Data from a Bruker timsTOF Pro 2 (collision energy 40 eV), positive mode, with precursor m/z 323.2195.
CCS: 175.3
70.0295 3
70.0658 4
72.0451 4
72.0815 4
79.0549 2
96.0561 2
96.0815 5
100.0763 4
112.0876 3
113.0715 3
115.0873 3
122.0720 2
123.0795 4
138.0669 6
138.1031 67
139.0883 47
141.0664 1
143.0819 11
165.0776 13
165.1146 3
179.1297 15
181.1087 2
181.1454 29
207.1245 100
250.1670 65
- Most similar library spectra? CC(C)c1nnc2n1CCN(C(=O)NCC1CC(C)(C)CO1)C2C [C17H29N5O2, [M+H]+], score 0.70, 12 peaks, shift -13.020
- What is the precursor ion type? [M+H]+
- Composition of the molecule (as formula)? C15H26N6O2
- Major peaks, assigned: 250.1670 C12H20N5O+; 207.1245 C10H15N4O+; 181.1454 C9H17N4+; 139.0883 C7H11N2O+; 138.1031 C7H12N3+
- Give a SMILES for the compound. CC(NC(=O)N1CCn2c(C(C)C)nnc2C1C)C(=O)N(C)C
